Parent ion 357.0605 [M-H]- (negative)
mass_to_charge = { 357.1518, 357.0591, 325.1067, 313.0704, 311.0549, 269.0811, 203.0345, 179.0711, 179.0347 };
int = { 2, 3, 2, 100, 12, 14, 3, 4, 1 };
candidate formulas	C18H13F2N2O2P (-1.4 ppm), C14H13ClF6N2 (+1.8 ppm), C18H14O8 (-3.0 ppm), C21H17Cl2F (-3.8 ppm), C11H14N6O6S (-5.0 ppm); 72 CHNOPSFCl formulas within 5 ppm
formula	C18H14O8
instrument	Orbitrap ID-X
collision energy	15% (normalized)
